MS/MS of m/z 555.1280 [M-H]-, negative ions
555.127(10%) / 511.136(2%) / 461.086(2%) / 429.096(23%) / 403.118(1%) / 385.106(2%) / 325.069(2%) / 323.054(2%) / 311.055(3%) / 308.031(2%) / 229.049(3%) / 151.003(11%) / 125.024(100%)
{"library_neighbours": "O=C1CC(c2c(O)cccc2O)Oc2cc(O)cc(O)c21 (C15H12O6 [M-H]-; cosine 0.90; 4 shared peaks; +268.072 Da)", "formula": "C31H24O10", "class": "Phenylpropanoids and polyketides > Flavonoids > Biflavonoids and polyflavonoids", "np_class": "Shikimates and Phenylpropanoids / Flavonoids", "smiles": "COc1ccc(C2Oc3cc(O)cc(O)c3C(=O)C2C2C(=O)c3c(O)cc(O)cc3OC2c2ccc(O)cc2)cc1", "name": "Sikokianin C", "main_genus": "Wikstroemia", "instrument": "Orbitrap ID-X", "collision_energy": "NCE 20"}
